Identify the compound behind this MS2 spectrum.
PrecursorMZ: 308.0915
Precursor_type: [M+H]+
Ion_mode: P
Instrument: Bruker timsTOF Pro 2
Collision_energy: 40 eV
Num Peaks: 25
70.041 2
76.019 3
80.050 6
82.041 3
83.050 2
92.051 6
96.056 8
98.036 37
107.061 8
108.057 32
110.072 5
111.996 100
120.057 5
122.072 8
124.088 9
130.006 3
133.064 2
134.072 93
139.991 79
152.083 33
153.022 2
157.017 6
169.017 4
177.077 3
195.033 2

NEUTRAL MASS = 307.0836
FRAGMENTS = 139.991 C6H3ClNO+, 111.996 C5H3ClN+, 98.036 C3H4N3O+
FORMULA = C13H14ClN5O2
SMILES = O=C(NCC1CCC(c2ncn[nH]2)O1)c1ncccc1Cl
NAME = 3-chloro-N-{[(2R,5S)-5-(1H-1,2,4-triazol-5-yl)oxolan-2-yl]methyl}pyridine-2-carboxamide
